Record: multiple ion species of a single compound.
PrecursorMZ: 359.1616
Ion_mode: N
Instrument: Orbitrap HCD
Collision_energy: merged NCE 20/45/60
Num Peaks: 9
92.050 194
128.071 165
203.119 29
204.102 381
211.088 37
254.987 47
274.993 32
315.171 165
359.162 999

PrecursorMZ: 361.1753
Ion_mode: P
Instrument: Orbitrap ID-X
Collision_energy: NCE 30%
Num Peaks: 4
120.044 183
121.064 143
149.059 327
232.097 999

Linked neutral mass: 360.1689 from 359.1616 as [M-H]-, 360.1680 from 361.1753 as [M+H]+
Neutral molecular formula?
C19H24N2O5
Major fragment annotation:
from the [M-H]- precursor, 315.171 C18H23N2O3-; 211.088 C13H11N2O-; 204.102 C12H14NO2-; 128.071 C6H10NO2-; 92.050 C6H6N-
Inferred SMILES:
C(=O)(O)C1CCN(C(=O)c2ccc(NC(=O)C3CCCOC3)cc2)CC1
